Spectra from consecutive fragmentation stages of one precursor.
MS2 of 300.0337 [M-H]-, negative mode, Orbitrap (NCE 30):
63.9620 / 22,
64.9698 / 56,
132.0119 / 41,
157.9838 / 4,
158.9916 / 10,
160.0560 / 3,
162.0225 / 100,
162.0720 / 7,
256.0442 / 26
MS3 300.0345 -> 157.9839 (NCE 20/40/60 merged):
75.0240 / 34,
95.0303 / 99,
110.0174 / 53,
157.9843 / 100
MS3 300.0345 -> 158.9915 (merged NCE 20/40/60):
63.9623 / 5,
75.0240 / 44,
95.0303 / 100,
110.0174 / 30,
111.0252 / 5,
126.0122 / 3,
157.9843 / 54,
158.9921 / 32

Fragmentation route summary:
C12H11FNO5S- -(C6H8NO3)-> C6H3FO2S-
Question: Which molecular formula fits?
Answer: C12H12FNO5S
Question: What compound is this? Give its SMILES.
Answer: O=C(O)c1cc(F)cc(S(=O)(=O)N2CCOC3CC32)c1
